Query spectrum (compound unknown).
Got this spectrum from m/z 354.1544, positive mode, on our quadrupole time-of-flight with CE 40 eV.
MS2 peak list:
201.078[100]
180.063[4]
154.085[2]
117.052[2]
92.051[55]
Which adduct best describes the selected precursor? [M+H]+. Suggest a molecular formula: C16H18F3N5O. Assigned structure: O=C(Nc1ccnn1Cc1ccccn1)N1CCC(C(F)(F)F)CC1.
